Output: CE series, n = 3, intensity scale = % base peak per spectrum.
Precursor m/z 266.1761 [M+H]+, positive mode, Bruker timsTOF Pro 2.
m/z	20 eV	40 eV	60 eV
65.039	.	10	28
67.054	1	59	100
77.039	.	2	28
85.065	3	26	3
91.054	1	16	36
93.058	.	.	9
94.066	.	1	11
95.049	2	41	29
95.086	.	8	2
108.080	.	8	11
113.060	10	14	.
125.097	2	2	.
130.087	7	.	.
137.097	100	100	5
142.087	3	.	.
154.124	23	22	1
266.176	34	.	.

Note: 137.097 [C9H13O+] is the top peak at low CE, replaced by 67.054 [C5H7+] once the energy is high.
Fragment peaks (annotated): 154.124 C9H16NO+, 137.097 C9H13O+, 113.060 C6H9O2+, 108.080 C7H10N+, 95.049 C6H7O+, 94.066 C6H8N+, 91.054 C7H7+, 85.065 C5H9O+. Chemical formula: C15H23NO3. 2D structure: O=C(C1CCCOC1)N1CC2(CCCO2)C1C1CC1. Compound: 1-cyclopropyl-2-(oxane-3-carbonyl)-5-oxa-2-azaspiro[3.4]octane.
